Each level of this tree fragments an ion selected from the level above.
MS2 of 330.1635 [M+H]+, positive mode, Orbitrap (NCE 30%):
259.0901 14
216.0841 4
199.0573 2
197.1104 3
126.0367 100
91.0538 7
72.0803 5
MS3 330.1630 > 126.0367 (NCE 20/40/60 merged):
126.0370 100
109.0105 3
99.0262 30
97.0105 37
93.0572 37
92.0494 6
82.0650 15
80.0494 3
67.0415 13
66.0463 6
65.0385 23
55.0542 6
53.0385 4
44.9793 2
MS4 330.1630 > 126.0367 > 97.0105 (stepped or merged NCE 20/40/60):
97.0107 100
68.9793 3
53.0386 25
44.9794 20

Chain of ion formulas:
C18H24N3OS+ -(C12H16N2O)-> C6H8NS+ -(CH3N)-> C5H5S+
Formula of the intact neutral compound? C18H23N3OS
Proposed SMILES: O=C(NCc1ccccc1)NCC(c1ccsc1)N1CCCC1
